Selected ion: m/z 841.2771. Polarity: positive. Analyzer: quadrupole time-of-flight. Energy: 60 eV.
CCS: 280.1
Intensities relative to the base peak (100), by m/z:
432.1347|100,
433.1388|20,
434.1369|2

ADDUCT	[2M+Na]+
FORMULA	C22H20FN3O4
PRECURSOR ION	C44H40F2N6NaO8+
